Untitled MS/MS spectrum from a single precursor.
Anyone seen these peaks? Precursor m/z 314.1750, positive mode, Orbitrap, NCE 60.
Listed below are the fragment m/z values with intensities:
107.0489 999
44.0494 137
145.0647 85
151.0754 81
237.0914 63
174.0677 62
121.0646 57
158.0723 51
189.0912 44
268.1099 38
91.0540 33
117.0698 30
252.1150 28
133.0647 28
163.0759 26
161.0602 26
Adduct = [M+H]+
Neutral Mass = 313.1678
Precursor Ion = C19H24NO3+
Fragments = 145.0647 C10H9O+; 107.0489 C7H7O+; 44.0494 C2H6N+
Diagnostic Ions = 121.0646 = methoxybenzyl, 107.0489 = hydroxybenzyl, 91.0540 = benzyl/tropylium
Formula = C19H23NO3
Rdbe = 9
Class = Isoquinolines and derivatives / Benzylisoquinolines
Groups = phenol, methoxy, tertiary amine, benzene ring
Smiles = CN1CCc2cc(OC)c(OC)cc2C1Cc1ccc(O)cc1
Name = Armepavine
